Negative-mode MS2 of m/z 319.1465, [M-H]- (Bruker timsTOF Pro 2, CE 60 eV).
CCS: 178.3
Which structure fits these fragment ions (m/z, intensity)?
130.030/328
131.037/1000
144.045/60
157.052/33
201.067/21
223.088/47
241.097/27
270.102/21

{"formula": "C17H21FN2O3", "groups": "amide, alcohol, benzene ring, indole, piperidine", "smiles": "CCOc1ccc2cc(C(=O)N3CCCC(F)(CO)C3)[nH]c2c1", "name": "[1-(6-ethoxy-1H-indole-2-carbonyl)-3-fluoropiperidin-3-yl]methanol"}
